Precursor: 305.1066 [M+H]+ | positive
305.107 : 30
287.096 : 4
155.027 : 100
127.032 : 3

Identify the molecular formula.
C14H16N4O2S
Peak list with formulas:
287.096 C14H15N4OS+, 155.027 C6H7N2OS+
So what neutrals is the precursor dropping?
H2O (water) to 287.096
Which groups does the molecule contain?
amide; thioether; benzene ring; imidazole
Compound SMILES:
CC(=O)Nc1ccc(NC(=O)CSc2nccn2C)cc1
Structure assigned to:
N-[4-(acetylamino)phenyl]-2-[(1-methyl-1H-imidazol-2-yl)sulfanyl]acetamide
Instrument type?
Orbitrap ID-X
CE:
NCE 20%
